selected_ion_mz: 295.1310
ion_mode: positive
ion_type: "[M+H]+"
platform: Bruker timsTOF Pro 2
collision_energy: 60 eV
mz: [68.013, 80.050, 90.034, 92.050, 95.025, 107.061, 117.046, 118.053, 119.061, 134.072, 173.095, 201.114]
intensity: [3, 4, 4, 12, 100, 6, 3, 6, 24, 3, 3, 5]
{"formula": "C15H14N6O", "smiles": "O=C(Nc1cccc(-c2nc(C3CC3)n[nH]2)c1)c1cn[nH]c1"}
